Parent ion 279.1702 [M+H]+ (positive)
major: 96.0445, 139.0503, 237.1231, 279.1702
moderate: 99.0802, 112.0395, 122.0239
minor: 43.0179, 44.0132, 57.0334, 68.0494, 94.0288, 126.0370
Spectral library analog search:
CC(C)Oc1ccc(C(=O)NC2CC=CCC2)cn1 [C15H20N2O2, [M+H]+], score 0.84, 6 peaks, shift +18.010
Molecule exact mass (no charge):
278.1630
What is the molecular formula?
C15H22N2O3
Which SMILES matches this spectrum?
c1ncc(OC(C)C)cc1C(=O)NC1(C)CCCOC1
Instrument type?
Orbitrap ID-X, MSn scans merged into one pseudo-MS2
Which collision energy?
NCE 20/30/40/60 merged
